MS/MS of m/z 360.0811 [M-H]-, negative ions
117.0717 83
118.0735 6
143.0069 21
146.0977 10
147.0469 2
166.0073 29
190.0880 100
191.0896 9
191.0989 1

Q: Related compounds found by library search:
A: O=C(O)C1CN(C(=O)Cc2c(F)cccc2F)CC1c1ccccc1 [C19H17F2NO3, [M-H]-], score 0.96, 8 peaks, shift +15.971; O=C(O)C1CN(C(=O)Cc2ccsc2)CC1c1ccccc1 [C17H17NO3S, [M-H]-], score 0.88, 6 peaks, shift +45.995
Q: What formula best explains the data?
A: C19H17ClFNO3
Q: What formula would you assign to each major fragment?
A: 146.0977 C10H12N-; 143.0069 C7H5ClF-
Q: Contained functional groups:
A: carboxylic acid; amide; benzene ring; pyrrolidine; aryl fluoride; aryl chloride
Q: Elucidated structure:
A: O=C(O)C1CN(C(=O)Cc2c(F)cccc2Cl)CC1c1ccccc1
Q: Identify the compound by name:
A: rac-(3R,4R)-1-[2-(2-chloro-6-fluorophenyl)acetyl]-4-phenylpyrrolidine-3-carboxylic acid
Q: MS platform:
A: Bruker timsTOF Pro 2
Q: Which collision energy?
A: 40 eV
Q: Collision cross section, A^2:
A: 189.7
